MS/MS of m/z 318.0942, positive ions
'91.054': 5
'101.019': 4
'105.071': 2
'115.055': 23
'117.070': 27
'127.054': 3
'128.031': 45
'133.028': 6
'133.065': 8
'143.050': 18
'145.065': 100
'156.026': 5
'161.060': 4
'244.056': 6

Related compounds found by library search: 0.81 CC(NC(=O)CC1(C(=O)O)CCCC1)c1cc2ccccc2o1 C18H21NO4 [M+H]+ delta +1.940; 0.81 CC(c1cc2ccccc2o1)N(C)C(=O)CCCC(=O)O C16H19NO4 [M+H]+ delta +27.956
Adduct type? [M+H]+
Monoisotopic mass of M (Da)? 317.0863
Formula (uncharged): C17H13F2NO3
Major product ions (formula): 156.026 C7H4F2NO+, 145.065 C10H9O+, 143.050 C10H7O+, 133.065 C9H9O+, 133.028 C8H5O2+, 128.031 C6H4F2N+, 117.070 C9H9+, 115.055 C9H7+
Any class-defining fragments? 91.054 = benzyl/tropylium
Inferred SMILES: C1(C)(C(=O)Nc2ccc(F)cc2F)Cc2ccccc2C(=O)O1
Which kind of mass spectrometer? Bruker timsTOF Pro 2
Energy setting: 40 eV
CCS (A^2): 167.8
